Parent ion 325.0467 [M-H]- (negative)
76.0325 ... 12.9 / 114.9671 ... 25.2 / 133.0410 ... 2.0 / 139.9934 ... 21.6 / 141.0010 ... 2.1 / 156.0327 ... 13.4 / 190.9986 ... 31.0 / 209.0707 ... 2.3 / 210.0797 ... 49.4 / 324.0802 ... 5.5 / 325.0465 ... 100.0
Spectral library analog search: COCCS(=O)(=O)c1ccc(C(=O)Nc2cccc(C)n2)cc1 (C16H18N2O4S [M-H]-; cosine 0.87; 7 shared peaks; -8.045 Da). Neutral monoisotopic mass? 326.0537. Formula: C14H12F2N2O3S. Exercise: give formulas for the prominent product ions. 210.0797 C13H10N2O-, 190.9986 C7H5F2O2S-, 139.9934 C6H4O2S-, 114.9671 CHF2O2S-. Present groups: amide, sulfone, benzene ring, pyridine. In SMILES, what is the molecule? Cc1cccc(NC(=O)c2ccc(S(=O)(=O)C(F)F)cc2)n1. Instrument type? Bruker timsTOF Pro 2. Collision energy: 20/40/60 eV combined. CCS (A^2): 174.1.
